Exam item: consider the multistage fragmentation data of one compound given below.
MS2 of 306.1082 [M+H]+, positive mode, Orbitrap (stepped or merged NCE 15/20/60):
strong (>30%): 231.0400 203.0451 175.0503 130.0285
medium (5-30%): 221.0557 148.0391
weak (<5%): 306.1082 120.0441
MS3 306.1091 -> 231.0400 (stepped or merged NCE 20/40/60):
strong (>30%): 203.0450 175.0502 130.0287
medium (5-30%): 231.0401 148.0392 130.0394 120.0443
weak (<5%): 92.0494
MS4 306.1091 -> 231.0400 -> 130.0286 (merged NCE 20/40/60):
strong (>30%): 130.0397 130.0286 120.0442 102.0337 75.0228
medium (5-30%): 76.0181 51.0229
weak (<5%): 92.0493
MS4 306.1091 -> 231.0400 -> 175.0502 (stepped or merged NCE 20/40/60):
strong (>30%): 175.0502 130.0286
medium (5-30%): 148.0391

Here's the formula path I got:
C14H16N3O5+ -(C3H9NO)-> C11H7N2O4+ -(C3H3NO3)-> C8H4NO+
C14H16N3O5+ -(C3H9NO)-> C11H7N2O4+ -(C2O2)-> C9H7N2O2+
formula	C14H15N3O5
smiles	COCCNC(=O)Cn1nc(C(=O)O)c2ccccc2c1=O
